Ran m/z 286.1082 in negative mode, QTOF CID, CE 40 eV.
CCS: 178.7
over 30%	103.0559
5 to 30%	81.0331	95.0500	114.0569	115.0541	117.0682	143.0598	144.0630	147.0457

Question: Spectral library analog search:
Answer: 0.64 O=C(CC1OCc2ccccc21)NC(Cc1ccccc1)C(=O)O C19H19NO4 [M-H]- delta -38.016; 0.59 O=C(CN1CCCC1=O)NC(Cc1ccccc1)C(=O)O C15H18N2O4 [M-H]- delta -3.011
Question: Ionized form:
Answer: [M-H]-
Question: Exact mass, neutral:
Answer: 287.1158
Question: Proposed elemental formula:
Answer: C16H17NO4
Question: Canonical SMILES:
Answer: C12(CC1)CC(NC(=O)CC1OC(=O)c3ccccc31)CO2
